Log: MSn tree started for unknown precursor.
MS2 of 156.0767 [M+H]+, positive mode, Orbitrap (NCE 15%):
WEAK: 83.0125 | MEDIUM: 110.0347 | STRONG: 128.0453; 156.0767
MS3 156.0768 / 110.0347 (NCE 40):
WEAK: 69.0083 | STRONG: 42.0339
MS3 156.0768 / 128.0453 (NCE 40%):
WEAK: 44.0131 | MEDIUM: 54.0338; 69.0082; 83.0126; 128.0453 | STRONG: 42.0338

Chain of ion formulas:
C6H10N3O2+, minus C2H6O gives C4H4N3O+
C6H10N3O2+, minus C2H4 gives C4H6N3O2+
{"formula": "C6H9N3O2", "smiles": "CCn1nnc(C)c1C(=O)O"}
